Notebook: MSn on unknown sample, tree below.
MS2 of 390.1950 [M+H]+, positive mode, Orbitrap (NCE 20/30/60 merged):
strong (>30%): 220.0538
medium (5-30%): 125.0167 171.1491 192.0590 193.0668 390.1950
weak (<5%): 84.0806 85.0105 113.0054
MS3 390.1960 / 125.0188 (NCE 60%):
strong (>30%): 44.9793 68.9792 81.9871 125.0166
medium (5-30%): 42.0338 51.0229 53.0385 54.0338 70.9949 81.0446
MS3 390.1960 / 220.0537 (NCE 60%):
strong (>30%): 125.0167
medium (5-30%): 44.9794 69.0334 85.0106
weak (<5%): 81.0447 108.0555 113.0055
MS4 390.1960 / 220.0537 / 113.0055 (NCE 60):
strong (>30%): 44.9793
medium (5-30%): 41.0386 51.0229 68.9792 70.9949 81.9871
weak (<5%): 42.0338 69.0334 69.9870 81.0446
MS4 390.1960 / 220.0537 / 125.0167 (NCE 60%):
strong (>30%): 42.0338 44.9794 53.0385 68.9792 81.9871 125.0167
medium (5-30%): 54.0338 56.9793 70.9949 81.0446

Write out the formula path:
C19H28N5O2S+, minus C9H18N2O gives C10H10N3OS+, minus C5H5NO gives C5H5N2S+
FORMULA: C19H27N5O2S
SMILES: Cc1nc(-c2ccn(C)n2)sc1CC(=O)N1CCC(N2CCOCC2)CC1
